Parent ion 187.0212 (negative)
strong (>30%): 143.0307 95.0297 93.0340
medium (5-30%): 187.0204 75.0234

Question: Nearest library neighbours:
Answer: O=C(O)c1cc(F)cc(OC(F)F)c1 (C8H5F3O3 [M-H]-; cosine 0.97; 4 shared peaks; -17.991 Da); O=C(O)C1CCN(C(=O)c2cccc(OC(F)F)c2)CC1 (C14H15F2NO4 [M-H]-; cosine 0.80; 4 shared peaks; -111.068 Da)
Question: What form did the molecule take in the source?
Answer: [M-H]-
Question: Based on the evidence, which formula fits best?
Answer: C8H6F2O3
Question: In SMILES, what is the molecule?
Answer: O=C(O)c1cccc(OC(F)F)c1
Question: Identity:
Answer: 3-(Difluoromethoxy)benzoic acid
Question: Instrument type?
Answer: Orbitrap ID-X
Question: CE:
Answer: NCE 30
